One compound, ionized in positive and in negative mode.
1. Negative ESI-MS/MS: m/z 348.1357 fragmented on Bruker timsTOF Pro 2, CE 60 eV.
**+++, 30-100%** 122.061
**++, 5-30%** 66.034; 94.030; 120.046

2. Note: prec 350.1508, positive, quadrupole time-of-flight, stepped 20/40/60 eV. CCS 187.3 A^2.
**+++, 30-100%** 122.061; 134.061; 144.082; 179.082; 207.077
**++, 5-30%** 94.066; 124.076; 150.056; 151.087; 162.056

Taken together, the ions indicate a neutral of 349.1430 from 348.1357 as [M-H]-; 349.1435 from 350.1508 as [M+H]+.
Formula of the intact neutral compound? C20H19N3O3
Base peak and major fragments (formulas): from the [M+H]+ precursor, 207.077 C10H11N2O3+, 179.082 C9H11N2O2+, 144.082 C10H10N+, 134.061 C8H8NO+, 122.061 C7H8NO+
Identify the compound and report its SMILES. C(=O)(NCC(=O)Nc1cccc2ccccc12)c1noc2c1CCCC2
